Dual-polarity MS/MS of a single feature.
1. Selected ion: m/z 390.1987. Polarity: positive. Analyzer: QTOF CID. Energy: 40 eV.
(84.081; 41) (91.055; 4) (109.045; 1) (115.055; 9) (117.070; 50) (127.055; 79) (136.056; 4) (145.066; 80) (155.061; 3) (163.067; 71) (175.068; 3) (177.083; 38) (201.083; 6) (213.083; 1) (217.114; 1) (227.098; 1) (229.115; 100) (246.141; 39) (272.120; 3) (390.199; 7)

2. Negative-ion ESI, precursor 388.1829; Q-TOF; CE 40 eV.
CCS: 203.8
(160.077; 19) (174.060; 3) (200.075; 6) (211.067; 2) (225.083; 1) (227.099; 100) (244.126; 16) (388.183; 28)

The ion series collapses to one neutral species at 389.1914 from 390.1987 as [M+H]+; 389.1902 from 388.1829 as [M-H]-.
FORMULA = C24H24FN3O
FRAGMENTS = from the [M-H]- precursor, 244.126 C14H15FN3-, 227.099 C14H12FN2-, 200.075 C12H9FN2-, 160.077 C10H10NO-
SMILES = O=C(C1CC1c1ccccc1)N1CCCCC1c1nc(-c2cccc(F)c2)c[nH]1
